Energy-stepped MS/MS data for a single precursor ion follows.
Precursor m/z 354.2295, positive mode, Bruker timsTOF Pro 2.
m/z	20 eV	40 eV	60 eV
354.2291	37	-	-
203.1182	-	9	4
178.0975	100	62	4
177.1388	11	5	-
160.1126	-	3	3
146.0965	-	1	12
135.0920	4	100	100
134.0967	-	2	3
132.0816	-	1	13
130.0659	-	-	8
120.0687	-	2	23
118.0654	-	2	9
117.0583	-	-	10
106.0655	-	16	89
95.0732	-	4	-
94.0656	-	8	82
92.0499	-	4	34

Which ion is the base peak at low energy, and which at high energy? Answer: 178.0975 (C9H12N3O+) and 135.0920 (C8H11N2+), respectively.
Q: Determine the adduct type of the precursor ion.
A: [M+H]+
Q: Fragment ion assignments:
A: 178.0975 C9H12N3O+, 177.1388 C11H17N2+, 146.0965 C10H12N+, 135.0920 C8H11N2+, 132.0816 C9H10N+, 120.0687 C7H8N2+, 106.0655 C7H8N+, 94.0656 C6H8N+
Q: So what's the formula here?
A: C20H27N5O
Q: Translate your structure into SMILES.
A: CN(C)c1cccc(CNC(=O)N2CCC(Cc3cccnc3)CC2)n1
Q: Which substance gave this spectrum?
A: N-{[6-(dimethylamino)pyridin-2-yl]methyl}-4-[(pyridin-3-yl)methyl]piperidine-1-carboxamide
